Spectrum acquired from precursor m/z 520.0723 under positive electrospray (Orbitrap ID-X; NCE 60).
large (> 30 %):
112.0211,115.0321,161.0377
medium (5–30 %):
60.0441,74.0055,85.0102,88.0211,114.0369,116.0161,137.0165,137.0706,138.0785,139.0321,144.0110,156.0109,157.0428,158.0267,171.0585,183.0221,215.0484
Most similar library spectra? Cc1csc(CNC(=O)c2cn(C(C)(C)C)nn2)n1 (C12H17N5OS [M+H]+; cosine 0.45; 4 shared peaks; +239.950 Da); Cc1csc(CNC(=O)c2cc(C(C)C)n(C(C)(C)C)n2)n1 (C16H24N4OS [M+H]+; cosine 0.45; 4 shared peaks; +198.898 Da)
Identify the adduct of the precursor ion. [M+H]+
From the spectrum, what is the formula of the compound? C16H21N7O7S3
What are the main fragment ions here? 161.0377 C5H9N2O2S+, 115.0321 C4H7N2S+, 112.0211 C5H6NS+
For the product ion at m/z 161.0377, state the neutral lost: C11H13N5O5S2
Which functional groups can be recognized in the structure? carboxylic acid; amide; lactam; methoxy; primary amine; thioether
Name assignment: Cefminox
Output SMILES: C(SCC(=O)NC1(OC)C(=O)N2C(C(=O)O)=C(CSc3nnnn3C)CSC21)C(N)C(=O)O
